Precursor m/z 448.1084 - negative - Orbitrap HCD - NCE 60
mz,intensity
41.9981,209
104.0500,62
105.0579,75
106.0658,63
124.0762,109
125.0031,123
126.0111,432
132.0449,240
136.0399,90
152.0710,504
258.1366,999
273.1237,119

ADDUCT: [M-H]-
FORMULA: C21H24ClN3O4S
SMILES: c1c(NC(=O)C2CC(=O)NC(CC)C2)ccc(C)c1S(=O)(=O)Nc1ccc(Cl)cc1
